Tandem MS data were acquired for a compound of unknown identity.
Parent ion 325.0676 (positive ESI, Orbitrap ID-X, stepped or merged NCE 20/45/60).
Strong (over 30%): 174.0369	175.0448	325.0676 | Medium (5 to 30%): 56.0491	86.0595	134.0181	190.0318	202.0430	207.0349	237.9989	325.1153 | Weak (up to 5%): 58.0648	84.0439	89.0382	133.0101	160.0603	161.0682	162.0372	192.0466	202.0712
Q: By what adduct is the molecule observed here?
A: [M+H]+
Q: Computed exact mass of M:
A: 324.0602
Q: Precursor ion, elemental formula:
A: C14H17N2O3S2+
Q: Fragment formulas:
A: 237.9989 C10H8NO2S2+; 207.0349 C10H9NO2S+; 190.0318 C10H8NOS+; 175.0448 C10H9NS+; 174.0369 C10H8NS+; 86.0595 C4H8NO+; 56.0491 C3H6N+
Q: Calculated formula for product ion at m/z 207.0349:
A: C10H9NO2S+
Q: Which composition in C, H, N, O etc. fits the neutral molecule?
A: C14H16N2O3S2
Q: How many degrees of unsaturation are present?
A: 8
Q: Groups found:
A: sulfonamide; benzene ring; morpholine; thiazole
Q: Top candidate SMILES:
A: Cc1nc(-c2ccc(S(=O)(=O)N3CCOCC3)cc2)cs1
